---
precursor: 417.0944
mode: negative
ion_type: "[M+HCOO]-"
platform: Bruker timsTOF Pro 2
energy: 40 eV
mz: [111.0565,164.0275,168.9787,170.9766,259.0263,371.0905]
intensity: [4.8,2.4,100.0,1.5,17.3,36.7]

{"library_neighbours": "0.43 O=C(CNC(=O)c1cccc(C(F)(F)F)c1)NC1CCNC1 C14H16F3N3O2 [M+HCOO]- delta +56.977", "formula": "C16H16ClF3N4O", "fragments": "371.0905 C16H15ClF3N4O-; 168.9787 C4HClF3N2-; 111.0565 C5H7N2O-", "smiles": "O=C(NC1CCNC1)c1ccc(Cn2cc(Cl)c(C(F)(F)F)n2)cc1"}
